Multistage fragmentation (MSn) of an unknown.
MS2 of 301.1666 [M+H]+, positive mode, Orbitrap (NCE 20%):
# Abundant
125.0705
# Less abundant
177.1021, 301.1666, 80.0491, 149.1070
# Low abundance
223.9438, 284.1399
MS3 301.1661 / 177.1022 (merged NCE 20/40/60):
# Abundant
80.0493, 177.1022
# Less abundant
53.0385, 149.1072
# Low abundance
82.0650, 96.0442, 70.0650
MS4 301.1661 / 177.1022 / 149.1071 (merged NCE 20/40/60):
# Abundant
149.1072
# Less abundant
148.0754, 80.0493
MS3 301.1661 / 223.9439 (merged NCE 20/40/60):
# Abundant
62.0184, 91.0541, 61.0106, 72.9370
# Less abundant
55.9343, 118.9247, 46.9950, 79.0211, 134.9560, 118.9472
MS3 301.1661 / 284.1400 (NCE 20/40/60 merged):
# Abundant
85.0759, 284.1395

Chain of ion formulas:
C16H21N4O2+, minus C6H8N2O gives C10H13N2O+, minus CO gives C9H13N2+
C16H21N4O2+, minus H3N gives C16H18N3O2+
1. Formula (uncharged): C16H20N4O2
2. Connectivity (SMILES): O(c1cc(C)nc(C)n1)C1CCN(C(=O)Cn2cccc2)C1
